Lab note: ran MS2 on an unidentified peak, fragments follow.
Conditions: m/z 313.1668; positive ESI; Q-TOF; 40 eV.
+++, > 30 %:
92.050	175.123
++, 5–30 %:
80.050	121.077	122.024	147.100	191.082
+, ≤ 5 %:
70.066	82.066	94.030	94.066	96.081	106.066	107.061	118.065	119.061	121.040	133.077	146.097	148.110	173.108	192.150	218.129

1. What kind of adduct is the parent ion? [M+H]+
2. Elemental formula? C17H20N4O2
3. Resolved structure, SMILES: O=C(NC1CCN(Cc2ccncc2)CC1)c1ncccc1O
